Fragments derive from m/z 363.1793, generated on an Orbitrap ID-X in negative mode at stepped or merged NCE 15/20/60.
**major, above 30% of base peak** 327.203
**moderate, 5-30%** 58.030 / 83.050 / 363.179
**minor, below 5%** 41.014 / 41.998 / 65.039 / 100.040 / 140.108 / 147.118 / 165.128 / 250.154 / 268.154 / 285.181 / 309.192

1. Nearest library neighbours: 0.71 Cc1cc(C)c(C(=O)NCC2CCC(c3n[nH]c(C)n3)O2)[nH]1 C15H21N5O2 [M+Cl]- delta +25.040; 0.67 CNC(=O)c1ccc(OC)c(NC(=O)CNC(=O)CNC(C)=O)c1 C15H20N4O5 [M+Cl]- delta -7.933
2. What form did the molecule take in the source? [M+Cl]-
3. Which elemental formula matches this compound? C15H28N4O4
4. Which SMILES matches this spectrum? CCC(CC)C(NC(C)=O)C1C(N=C(N)N)CC(C(=O)O)C1O
5. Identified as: Peramivir
